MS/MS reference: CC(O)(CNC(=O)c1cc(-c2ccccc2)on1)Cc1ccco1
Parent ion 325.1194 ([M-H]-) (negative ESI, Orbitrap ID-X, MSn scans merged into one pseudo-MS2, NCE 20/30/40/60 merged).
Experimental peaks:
strong (>30%): 65.998 144.045
medium (5-30%): 102.035
weak (<5%): 41.003 41.998 50.003 98.024 180.066
